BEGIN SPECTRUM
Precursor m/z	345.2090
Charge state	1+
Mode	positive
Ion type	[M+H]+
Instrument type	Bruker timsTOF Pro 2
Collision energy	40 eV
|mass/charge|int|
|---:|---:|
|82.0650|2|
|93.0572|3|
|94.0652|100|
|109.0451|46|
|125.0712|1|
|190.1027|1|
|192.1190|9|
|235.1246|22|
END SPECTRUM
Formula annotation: C19H25FN4O. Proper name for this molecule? 1-{1-[(2-fluorophenyl)methyl]piperidin-4-yl}-3-[(1-methyl-1H-pyrrol-2-yl)methyl]urea. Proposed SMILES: Cn1cccc1CNC(=O)NC1CCN(Cc2ccccc2F)CC1.
